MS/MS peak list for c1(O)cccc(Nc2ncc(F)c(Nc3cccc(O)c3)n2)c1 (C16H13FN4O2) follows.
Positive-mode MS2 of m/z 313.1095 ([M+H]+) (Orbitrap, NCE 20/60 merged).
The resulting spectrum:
{Peak: 313.110, Intensity: 100 "C16H14FN4O2+" | Peak: 179.062, Intensity: 12 | Peak: 110.060, Intensity: 11 "C6H8NO+" | Peak: 65.038, Intensity: 10 "C5H5+" | Peak: 111.044, Intensity: 8 | Peak: 204.057, Intensity: 6 "C10H7FN3O+" | Peak: 177.046, Intensity: 6 | Peak: 296.084, Intensity: 5 "C16H11FN3O2+" | Peak: 135.055, Intensity: 4 | Peak: 149.051, Intensity: 3 | Peak: 80.049, Intensity: 3 "C5H6N+" | Peak: 187.054, Intensity: 2 | Peak: 93.033, Intensity: 2 "C6H5O+" | Peak: 151.067, Intensity: 2 | Peak: 92.049, Intensity: 2 "C6H6N+"}
